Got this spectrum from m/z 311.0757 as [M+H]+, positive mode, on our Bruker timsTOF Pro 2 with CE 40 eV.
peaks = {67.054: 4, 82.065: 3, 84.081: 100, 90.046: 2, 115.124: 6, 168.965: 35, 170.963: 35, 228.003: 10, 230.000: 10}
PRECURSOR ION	C14H20BrN2O+
DIAGNOSTIC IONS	84.081 = tetrahydropyridinium (piperidine type)
FORMULA	C14H19BrN2O
RDBE	6
GROUPS	amide; secondary amine; benzene ring; piperidine; aryl bromide
SMILES	CN(C(=O)Cc1ccccc1Br)C1CCNCC1
